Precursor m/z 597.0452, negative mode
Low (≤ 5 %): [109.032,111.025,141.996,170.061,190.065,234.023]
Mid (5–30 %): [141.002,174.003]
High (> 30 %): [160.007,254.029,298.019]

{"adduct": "[2M-H]-", "formula": "C12H10FNO5S", "fragments": "298.019 C12H9FNO5S-, 254.029 C11H9FNO3S-, 174.003 C6H5FNO2S-, 141.002 C6H5O2S-, 111.025 C6H4FO-", "smiles": "O=C(O)c1ccc(F)c(S(=O)(=O)NCc2ccco2)c1", "instrument": "Bruker timsTOF Pro 2", "collision_energy": "stepped 20/40/60 eV", "ccs": "218.0"}
